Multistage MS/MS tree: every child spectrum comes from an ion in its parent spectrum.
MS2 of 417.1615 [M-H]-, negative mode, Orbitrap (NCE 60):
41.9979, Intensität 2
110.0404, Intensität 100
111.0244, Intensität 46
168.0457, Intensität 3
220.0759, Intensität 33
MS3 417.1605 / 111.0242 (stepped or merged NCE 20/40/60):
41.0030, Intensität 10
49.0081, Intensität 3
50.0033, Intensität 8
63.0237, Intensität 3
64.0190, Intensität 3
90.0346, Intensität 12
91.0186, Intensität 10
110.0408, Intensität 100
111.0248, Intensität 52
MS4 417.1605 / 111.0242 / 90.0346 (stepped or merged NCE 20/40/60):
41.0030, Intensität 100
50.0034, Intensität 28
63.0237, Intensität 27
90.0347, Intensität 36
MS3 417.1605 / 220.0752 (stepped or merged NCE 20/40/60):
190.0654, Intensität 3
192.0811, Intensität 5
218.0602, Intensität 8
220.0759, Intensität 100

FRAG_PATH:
C25H22FN2O3-, minus C16H19FN2O3 gives C9H3-
C25H22FN2O3-, minus C10H12FNO2 gives C15H10NO-
FORMULA: C25H23FN2O3
SMILES: COc1ccc(C(CNC(=O)COc2ccc(F)cc2)c2c[nH]c3ccccc23)cc1
